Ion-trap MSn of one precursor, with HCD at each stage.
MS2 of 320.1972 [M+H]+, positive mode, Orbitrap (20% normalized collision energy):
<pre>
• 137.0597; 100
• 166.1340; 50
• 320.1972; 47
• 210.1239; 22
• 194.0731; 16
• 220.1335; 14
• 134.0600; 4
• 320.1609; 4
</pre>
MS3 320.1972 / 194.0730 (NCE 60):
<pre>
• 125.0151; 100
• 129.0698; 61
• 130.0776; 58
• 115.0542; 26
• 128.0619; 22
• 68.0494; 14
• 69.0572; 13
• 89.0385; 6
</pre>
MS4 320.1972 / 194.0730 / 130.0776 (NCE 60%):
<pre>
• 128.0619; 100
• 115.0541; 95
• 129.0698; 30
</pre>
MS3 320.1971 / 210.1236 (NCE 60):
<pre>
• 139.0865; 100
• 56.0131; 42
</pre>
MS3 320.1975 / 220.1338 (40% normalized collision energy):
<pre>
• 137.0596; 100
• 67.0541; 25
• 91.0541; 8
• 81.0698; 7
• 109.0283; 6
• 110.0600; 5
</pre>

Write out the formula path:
C17H26N3O3+, minus C7H10O gives C10H16N3O2+
C17H26N3O3+, minus C4H8N2O gives C13H18NO2+
Formula	C17H25N3O3
Smiles	CCCc1occc1C(=O)N1CCC(N2CCCNC2=O)CC1
